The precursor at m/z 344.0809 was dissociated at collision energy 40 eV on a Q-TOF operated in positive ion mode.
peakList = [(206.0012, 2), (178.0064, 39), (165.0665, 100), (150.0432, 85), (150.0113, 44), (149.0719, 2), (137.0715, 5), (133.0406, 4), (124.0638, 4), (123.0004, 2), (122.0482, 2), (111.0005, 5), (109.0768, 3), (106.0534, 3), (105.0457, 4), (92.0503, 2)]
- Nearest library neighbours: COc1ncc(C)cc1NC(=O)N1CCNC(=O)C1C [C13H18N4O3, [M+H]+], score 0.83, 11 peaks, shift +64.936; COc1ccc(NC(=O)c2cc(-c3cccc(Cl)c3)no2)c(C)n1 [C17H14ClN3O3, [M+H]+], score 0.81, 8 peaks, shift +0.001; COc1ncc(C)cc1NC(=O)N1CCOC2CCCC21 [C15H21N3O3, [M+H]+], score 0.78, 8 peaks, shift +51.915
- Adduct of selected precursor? [M+H]+
- exact_mass_neutral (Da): 343.0724
- Which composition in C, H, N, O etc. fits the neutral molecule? C17H14ClN3O3
- Fragmentation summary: 178.0064 C9H5ClNO+; 165.0665 C8H9N2O2+; 150.0113 C8H5ClN+
- Proposed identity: 3-(3-chlorophenyl)-N-(2-methoxy-5-methylpyridin-3-yl)-1,2-oxazole-5-carboxamide
- 2D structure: COc1ncc(C)cc1NC(=O)c1cc(-c2cccc(Cl)c2)no1
